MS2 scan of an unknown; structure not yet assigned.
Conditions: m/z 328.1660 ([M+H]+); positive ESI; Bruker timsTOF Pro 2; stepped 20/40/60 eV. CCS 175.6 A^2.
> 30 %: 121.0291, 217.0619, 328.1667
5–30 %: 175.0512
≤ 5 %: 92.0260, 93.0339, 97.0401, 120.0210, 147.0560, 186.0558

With [M+H]+ as the ion type, we get M = 328.1660 - 1.0073 = 327.1587.
For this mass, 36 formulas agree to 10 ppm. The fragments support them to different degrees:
C11H21N9OS -0.8 ppm, 100%
C18H21N3O3 +1.3 ppm, 100%
C15H22FN3O4 -2.2 ppm, 100%
Tied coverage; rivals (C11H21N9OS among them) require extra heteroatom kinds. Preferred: C18H21N3O3, +1.3 ppm, RDBE 10.
Explained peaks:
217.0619 C11H9N2O3+, loss of C7H13N
175.0512 C9H7N2O2+, loss of C9H15NO
121.0291 C7H5O2+, loss of C11H17N3O
97.0401 C4H5N2O+, loss of C14H17NO2
93.0339 C6H5O+, loss of C12H17N3O2
Fragment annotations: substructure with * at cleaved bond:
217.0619 *C(=O)c1ccccc1OCc1noc(C)n1
175.0512 *c1nc(COc2ccccc2*)no1
121.0291 *Oc1ccccc1C(*)=O
97.0401 *Cc1noc(C)n1
Answer: C18H21N3O3, Cc1nc(COc2ccccc2C(=O)N2CC3CCCC3C2)no1
